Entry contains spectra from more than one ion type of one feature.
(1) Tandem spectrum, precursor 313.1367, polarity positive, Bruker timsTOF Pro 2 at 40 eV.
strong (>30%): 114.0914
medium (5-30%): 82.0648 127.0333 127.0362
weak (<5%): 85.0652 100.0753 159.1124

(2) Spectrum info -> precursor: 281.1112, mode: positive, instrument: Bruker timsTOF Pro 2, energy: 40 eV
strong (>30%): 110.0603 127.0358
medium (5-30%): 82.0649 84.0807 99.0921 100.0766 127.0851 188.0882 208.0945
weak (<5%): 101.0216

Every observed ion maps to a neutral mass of 312.1294 from 313.1367 as [M+H]+, 312.1301 from 281.1112 as [M+H-CH3OH]+.
1. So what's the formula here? C15H18F2N2O3
2. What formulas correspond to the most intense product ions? from the [M+H]+ precursor, 127.0362 C7H5F2+, 114.0914 C6H12NO+, 85.0652 C5H9O+, 82.0648 C5H8N+
3. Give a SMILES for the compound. COCC1(C(N)=O)CCCN1C(=O)Cc1ccc(F)cc1F
